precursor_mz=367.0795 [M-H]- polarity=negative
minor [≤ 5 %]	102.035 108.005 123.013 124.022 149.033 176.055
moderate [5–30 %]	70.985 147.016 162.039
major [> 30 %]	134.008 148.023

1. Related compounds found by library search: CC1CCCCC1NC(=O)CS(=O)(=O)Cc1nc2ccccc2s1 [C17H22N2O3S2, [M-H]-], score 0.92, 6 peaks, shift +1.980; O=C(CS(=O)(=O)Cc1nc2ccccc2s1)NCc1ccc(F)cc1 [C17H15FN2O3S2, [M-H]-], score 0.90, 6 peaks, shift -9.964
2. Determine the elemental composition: C16H20N2O4S2
3. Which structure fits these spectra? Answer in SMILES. CC(C(=O)NCC1CCCO1)S(=O)(=O)Cc1nc2ccccc2s1
4. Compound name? 2-[(1,3-benzothiazol-2-yl)methanesulfonyl]-N-[(oxolan-2-yl)methyl]propanamide
5. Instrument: Bruker timsTOF Pro 2
6. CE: 60 eV
7. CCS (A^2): 182.8
